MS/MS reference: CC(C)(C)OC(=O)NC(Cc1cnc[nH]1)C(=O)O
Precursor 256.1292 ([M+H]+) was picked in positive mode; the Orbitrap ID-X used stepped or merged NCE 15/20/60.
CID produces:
[82.0523, 4%] [C4H6N2+]
[83.0600, 20%] [C4H7N2+]
[93.0443, 13%] [C5H5N2+]
[95.0600, 6%] [C5H7N2+]
[110.0709, 81%] [C5H8N3+]
[156.0765, 100%] [C6H10N3O2+]
[200.0666, 56%] [C7H10N3O4+]
[256.1291, 2%] [C11H18N3O4+]
